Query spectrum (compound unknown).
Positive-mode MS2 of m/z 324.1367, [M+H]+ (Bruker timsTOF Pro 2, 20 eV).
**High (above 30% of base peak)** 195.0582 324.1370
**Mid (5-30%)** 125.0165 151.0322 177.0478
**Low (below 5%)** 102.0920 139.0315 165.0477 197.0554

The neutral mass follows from [M+H]+ as 324.1367 - 1.0073 = 323.1294 Da.
42 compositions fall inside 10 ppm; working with C17H22ClNO3 (+1.9 ppm; RDBE 7).
The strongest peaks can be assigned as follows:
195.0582 C11H12ClO+, loss of C6H11NO2
177.0478 C11H10Cl+, loss of C6H13NO3
151.0322 C9H8Cl+, loss of C8H15NO3
125.0165 C7H6Cl+, loss of C10H17NO3; chlorobenzyl
Possible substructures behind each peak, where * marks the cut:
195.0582 *C1(c2ccccc2Cl)CCOCC1
Taken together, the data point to CCOC1CN(C(=O)C2(c3ccccc3Cl)CCOCC2)C1 (C17H22ClNO3).
